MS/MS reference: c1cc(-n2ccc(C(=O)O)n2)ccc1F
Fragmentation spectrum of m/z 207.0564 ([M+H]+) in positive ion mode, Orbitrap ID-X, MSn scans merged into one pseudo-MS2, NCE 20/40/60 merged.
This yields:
MZ & Height % \\
207.0563 & 100 \\
134.0400 & 88 \\
107.0291 & 56 \\
160.0431 & 35 \\
57.0135 & 20 \\
189.0457 & 18 \\
152.0506 & 15 \\
114.0337 & 12 \\
133.0321 & 10 \\
81.0134 & 7 \\
113.0396 & 6 \\
159.0553 & 5 \\
123.0351 & 5 \\
83.0291 & 5 \\
161.0509 & 5 \\
132.0243 & 4 \\
75.0227 & 4 \\
135.0478 & 4 \\
88.0181 & 3 \\
106.0213 & 3 \\
